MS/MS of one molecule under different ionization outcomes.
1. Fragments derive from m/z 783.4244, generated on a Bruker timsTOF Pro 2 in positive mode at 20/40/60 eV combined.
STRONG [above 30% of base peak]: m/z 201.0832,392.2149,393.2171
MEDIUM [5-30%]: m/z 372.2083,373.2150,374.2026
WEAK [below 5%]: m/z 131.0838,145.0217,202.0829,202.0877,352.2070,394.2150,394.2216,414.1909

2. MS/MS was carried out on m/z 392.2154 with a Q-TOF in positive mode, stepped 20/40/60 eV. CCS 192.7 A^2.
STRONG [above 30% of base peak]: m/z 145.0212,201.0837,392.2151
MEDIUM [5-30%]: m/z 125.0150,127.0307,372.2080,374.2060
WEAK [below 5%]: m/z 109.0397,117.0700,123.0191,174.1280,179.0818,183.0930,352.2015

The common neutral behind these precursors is 391.2086 from 783.4244 as [2M+H]+, 391.2081 from 392.2154 as [M+H]+.
Candidate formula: C21H27F2N3O2
Annotate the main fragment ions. from the [M+H]+ precursor, 372.2080 C21H27FN3O2+; 201.0837 C9H11F2N2O+; 145.0212 C5H3F2N2O+; 127.0307 C5H4FN2O+; 125.0150 C5H2FN2O+
SMILES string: CC(C)Cn1ncc(C(=O)N2CCC(c3ccccc3)C(CO)C2)c1C(F)F
